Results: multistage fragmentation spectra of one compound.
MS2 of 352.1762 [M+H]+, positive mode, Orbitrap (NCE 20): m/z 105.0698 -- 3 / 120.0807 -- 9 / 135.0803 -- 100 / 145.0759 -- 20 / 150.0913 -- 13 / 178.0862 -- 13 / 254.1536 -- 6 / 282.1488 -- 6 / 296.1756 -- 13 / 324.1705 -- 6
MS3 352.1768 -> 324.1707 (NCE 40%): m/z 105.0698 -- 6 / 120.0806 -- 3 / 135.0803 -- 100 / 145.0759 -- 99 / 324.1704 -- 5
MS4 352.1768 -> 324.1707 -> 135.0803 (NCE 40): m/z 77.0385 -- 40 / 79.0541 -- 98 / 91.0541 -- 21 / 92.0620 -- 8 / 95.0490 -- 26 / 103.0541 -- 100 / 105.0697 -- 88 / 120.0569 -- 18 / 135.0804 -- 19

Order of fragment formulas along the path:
C19H22N5O2+ -(N2)-> C19H22N3O2+ -(C10H11N3O)-> C9H11O+
{"formula": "C19H21N5O2", "smiles": "c1(CCNC(=O)C(Cc2ccccc2)n2cnnn2)ccc(OC)cc1"}
